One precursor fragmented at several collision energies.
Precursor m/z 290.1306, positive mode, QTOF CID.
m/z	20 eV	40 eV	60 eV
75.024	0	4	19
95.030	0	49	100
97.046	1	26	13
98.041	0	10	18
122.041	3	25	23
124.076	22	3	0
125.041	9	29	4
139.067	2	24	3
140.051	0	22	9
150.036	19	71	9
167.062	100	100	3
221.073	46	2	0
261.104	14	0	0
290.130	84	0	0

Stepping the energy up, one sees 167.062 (C8H8FN2O+) lose its lead to 95.030 (C6H4F+).
PRECURSOR_TYPE: [M+H]+. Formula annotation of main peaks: 261.104 C14H14FN2O2+; 221.073 C11H10FN2O2+; 167.062 C8H8FN2O+; 125.041 C7H6FO+; 97.046 C6H6F+; 95.030 C6H4F+. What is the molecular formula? C15H16FN3O2. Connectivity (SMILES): Fc1ccc(OCc2noc(C3CC34CCNC4)n2)cc1.
